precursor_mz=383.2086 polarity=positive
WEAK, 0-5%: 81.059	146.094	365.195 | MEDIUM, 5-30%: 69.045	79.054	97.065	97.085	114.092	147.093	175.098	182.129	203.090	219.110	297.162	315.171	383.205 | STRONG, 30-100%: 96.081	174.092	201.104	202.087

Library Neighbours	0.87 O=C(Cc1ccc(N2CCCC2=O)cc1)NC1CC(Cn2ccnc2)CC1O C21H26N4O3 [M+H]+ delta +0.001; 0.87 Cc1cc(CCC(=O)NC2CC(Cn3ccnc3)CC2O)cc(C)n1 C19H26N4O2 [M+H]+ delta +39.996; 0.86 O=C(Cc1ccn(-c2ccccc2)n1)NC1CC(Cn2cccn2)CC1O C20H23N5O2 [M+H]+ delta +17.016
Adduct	[M+H]+
Formula	C21H26N4O3
Smiles	O=C(Cc1cccc(N2CCCC2=O)c1)NC1CC(Cn2ccnc2)CC1O
Name	rac-N-[(1R,2R)-2-hydroxy-4-[(1H-imidazol-1-yl)methyl]cyclopentyl]-2-[3-(2-oxopyrrolidin-1-yl)phenyl]acetamide
Instrument	Bruker timsTOF Pro 2
Collision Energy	40 eV
Ccs	188.9
